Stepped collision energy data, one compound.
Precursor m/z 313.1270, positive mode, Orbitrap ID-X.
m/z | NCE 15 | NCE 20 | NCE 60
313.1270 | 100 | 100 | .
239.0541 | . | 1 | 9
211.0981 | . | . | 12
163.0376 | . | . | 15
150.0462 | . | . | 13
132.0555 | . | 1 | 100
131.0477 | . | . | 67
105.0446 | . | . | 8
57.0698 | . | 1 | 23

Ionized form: [M+H]+. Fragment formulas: 211.0981 C12H11N4+, 163.0376 C7H6F3O+, 57.0698 C4H9+. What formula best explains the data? C14H15F3N4O. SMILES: CC(C)(C)C(NC(=O)c1ccnc2nccnc12)C(F)(F)F.
